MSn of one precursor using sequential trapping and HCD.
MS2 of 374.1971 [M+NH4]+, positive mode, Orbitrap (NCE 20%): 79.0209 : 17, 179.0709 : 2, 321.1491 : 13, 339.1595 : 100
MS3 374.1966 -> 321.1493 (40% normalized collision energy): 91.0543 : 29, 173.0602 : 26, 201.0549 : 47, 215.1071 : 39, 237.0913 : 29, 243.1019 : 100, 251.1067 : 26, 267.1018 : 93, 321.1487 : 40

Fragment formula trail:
C21H28NO5+ -(H7NO2)-> C21H21O3+
From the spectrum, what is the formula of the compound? C21H24O5
Predicted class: Stilbenes
Q: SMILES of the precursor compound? COc1cc(CCc2ccccc2)c(C(=O)O)c2c1CC(C(C)(C)O)O2
